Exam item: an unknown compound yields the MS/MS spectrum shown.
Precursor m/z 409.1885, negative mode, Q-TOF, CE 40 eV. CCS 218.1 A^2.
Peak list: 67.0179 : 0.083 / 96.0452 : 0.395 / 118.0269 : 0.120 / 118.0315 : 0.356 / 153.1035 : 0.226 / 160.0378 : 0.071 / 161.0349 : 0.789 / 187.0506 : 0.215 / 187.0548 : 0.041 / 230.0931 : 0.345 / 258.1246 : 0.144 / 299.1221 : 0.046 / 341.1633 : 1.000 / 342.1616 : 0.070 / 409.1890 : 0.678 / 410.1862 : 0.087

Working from [M-H]-: M = 409.1885 + 1.0073 = 410.1958 Da.
Even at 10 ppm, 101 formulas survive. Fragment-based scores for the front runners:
C15H26N10O2S -0.8 ppm, 98%
C22H26N4O4 +0.9 ppm, 95%
C17H27ClN8O2 +3.0 ppm, 97%
C20H31N2O5P -3.1 ppm, 97%
Coverage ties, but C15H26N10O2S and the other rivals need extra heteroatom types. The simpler C22H26N4O4 is right (+0.9 ppm; RDBE 12).
Candidate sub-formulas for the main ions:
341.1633 C18H21N4O3-, loss of C4H4O
258.1246 C14H16N3O2-, loss of C8H9NO2
230.0931 C12H12N3O2-, loss of C10H13NO2
187.0506 C10H7N2O2-, loss of C12H18N2O2
161.0349 C8H5N2O2-, loss of C14H20N2O2
153.1035 C8H13N2O-, loss of C14H12N2O3
118.0315 C7H4NO-, loss of C15H21N3O3
96.0452 C5H6NO-, loss of C17H19N3O3
67.0179 C4H3O-, loss of C18H22N4O3
Q: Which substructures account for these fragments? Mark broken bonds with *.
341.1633 *C(=O)Nc1ccc(C(=O)N2CCN(C(C)C(=O)NC3CC3)CC2)cc1
230.0931 *C(=O)Nc1ccc(C(=O)N2CCN(*)CC2)cc1
96.0452 *C(*)C(=O)NC1CC1
67.0179 *c1ccco1
Spectrum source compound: CC(C(=O)NC1CC1)N1CCN(C(=O)c2ccc(NC(=O)c3ccco3)cc2)CC1, C22H26N4O4.
